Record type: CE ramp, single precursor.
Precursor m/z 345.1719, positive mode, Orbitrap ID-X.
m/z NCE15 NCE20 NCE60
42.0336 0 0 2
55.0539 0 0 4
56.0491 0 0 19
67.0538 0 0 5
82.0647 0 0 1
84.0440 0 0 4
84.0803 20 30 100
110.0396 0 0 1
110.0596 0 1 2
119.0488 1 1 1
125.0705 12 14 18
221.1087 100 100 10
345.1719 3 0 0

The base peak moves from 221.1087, C12H14FN2O+, at the lowest energy to 84.0803, C5H10N+, at the highest.
{"adduct": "[M+H]+", "fragments": "221.1087 C12H14FN2O+, 125.0705 C6H9N2O+, 84.0803 C5H10N+, 56.0491 C3H6N+", "formula": "C18H21FN4O2", "smiles": "Cc1cc(OC2CCCN(C(=O)Nc3ccc(F)cc3)C2)nc(C)n1"}
